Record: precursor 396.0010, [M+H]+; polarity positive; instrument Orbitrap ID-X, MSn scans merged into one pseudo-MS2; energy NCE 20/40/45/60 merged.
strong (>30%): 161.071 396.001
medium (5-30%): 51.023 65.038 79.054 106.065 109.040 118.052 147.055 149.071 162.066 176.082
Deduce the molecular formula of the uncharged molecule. C15H14BrN3O3S
Predicted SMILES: Cn1nccc1-c1ccc(CNS(=O)(=O)c2ccccc2Br)o1
